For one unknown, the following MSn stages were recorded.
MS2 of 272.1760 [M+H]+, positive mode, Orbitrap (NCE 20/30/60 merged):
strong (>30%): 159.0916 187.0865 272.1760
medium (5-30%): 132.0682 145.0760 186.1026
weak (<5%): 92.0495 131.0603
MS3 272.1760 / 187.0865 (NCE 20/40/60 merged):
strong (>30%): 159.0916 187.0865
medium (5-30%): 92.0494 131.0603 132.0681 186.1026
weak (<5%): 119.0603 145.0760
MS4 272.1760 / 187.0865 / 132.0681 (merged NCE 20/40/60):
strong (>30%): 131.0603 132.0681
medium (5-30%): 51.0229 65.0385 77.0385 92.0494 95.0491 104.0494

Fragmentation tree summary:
C16H22N3O+, minus C5H11N gives C11H11N2O+, minus C3H3O gives C8H8N2+
1. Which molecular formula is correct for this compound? C16H21N3O
2. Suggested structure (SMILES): O=C(CCCc1nc2ccccc2[nH]1)NC1CCCC1
